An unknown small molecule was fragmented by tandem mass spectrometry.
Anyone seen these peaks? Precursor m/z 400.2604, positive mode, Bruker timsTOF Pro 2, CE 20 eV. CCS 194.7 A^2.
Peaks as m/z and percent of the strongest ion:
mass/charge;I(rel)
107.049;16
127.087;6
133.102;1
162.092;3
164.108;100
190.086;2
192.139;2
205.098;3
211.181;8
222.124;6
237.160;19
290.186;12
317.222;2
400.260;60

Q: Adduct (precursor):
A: [M+H]+
Q: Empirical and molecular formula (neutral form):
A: C23H33N3O3
Q: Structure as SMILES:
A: O=C(C1CCCCC1)N1CCC(NC(=O)N(Cc2cccc(O)c2)C2CC2)CC1
Q: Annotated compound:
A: 1-(1-cyclohexanecarbonylpiperidin-4-yl)-3-cyclopropyl-3-[(3-hydroxyphenyl)methyl]urea
